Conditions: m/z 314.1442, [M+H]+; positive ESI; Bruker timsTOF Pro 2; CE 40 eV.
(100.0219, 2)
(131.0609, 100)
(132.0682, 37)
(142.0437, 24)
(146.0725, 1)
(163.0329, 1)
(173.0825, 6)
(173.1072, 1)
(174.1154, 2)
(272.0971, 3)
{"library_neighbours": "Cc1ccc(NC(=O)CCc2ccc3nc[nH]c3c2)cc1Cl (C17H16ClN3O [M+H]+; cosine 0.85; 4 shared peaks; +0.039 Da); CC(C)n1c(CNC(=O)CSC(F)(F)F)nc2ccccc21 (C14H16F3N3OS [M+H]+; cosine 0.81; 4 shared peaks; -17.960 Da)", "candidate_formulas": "C10H18F3N5O3 (+2.4 ppm), C16H19N5S (+2.6 ppm), C8H23N7O2S2 (+4.7 ppm); 32 CHNOPSFCl formulas within 10 ppm", "formula": "C16H19N5S", "fragments": "272.0971 C13H14N5S+; 142.0437 C5H8N3S+; 132.0682 C8H8N2+; 131.0609 C8H7N2+", "neutral_losses": "C3H6 (propene) to 272.0971", "smiles": "n1cn(C(C)C)c2cc(CNc3nc(C4CC4)ns3)ccc12"}
